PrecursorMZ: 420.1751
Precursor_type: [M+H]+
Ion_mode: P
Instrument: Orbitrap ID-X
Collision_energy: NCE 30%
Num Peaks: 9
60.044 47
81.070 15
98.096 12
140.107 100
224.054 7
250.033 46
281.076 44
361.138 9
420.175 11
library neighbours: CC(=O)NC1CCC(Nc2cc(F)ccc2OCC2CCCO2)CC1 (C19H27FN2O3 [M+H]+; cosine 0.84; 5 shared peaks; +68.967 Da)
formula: C21H26FN3O3S
fragments: 250.033 C12H9FNO2S+; 140.107 C8H14NO+; 60.044 C2H6NO+
smiles: COc1ccc(-c2nc(C)c(C(=O)N(C)C3CCC(NC(C)=O)CC3)s2)c(F)c1
